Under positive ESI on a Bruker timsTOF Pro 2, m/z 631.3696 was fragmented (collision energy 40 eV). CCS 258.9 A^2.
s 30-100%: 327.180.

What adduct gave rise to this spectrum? [2M+Na]+
Formula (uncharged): C16H24N4O2
